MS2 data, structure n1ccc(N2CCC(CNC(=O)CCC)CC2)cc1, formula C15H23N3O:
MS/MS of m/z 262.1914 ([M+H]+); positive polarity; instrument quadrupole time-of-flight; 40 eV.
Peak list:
107.061 [38%], 108.069 [45%], 121.077 [15%], 133.077 [18%], 161.108 [24%], 175.124 [95%], 192.151 [70%], 262.192 [100%]
